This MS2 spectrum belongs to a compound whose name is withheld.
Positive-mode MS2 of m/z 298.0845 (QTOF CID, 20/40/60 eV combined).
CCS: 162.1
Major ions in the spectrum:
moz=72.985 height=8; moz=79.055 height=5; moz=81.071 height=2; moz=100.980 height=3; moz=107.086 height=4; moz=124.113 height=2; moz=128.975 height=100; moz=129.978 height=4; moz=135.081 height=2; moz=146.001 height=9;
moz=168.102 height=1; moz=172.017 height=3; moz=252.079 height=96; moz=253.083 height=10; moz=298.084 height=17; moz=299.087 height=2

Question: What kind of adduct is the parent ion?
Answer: [M+H]+
Question: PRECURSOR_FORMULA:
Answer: C14H17ClNO4+
Question: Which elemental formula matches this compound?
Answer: C14H16ClNO4
Question: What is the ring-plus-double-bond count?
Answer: 7
Question: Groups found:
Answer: carboxylic acid, amide, pyrrolidine, furan, aryl chloride
Question: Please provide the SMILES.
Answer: O=C(O)C1CC2CCCCC2N1C(=O)c1ccc(Cl)o1
Question: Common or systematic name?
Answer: 1-(5-chlorofuran-2-carbonyl)-octahydro-1H-indole-2-carboxylic acid
